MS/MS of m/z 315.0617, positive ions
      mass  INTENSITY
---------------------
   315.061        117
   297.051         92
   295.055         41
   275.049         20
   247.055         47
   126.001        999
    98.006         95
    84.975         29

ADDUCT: [M+H]+
CANDIDATE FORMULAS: C13H12F2N2O3S (+2.4 ppm), C13H15O7P (-3.6 ppm), C9H19N2O4PS2 (+6.5 ppm); 81 CHNOPSFCl formulas within 10 ppm
FORMULA: C13H12F2N2O3S
GROUPS: amide; methoxy; benzene ring; thiazole
SMILES: COc1ccc(NC(=O)c2csc(C)n2)cc1OC(F)F
INSTRUMENT: Bruker timsTOF Pro 2
COLLISION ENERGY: stepped 20/40/60 eV
CCS: 167.5
